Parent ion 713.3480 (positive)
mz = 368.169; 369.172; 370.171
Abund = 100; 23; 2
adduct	[2M+Na]+
formula	C17H23N5O3
fragments	368.169 C17H23N5NaO3+
rdbe	9
instrument	Bruker timsTOF Pro 2
collision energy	20 eV
ccs	258.2
